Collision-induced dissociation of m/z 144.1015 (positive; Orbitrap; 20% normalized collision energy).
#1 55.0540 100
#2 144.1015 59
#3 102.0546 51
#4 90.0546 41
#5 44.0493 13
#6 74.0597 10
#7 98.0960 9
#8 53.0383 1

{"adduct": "[M+H]+", "formula": "C7H13NO2", "fragments": "102.0546 C4H8NO2+, 90.0546 C3H8NO2+, 74.0597 C3H8NO+, 55.0540 C4H7+, 44.0493 C2H6N+", "groups": "carboxylic acid; tertiary amine", "smiles": "CN(CC(=O)O)C1CCC1"}
